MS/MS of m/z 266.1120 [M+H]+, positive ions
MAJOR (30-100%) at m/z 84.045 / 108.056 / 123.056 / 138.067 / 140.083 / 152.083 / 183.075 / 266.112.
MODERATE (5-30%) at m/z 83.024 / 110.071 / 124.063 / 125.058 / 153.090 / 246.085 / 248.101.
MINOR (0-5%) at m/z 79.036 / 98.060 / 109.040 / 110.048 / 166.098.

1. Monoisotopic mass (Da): 265.1038
2. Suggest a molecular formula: C10H14F3N3O2
3. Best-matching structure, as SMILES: COc1cc(C)nc(NCCC(O)C(F)(F)F)n1
4. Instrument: Bruker timsTOF Pro 2
5. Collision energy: 40 eV
